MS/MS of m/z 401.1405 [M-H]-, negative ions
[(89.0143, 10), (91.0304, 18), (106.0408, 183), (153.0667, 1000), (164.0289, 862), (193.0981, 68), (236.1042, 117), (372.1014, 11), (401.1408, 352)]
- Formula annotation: C18H22N6O3S
- Fragment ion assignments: 164.0289 C7H6N3S-; 153.0667 C7H9N2O2-; 106.0408 C5H4N3-
- Which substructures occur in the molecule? amide, imide, urea, pyrazole, thiazole
- Substance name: N-(3-{2,4-dioxo-1,3-diazaspiro[4.4]nonan-3-yl}propyl)-2-(1-methyl-1H-pyrazol-4-yl)-1,3-thiazole-4-carboxamide
- Assigned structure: Cn1cc(-c2nc(C(=O)NCCCN3C(=O)NC4(CCCC4)C3=O)cs2)cn1
- Instrument: Bruker timsTOF Pro 2
- CE: 40 eV
- CCS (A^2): 191.6
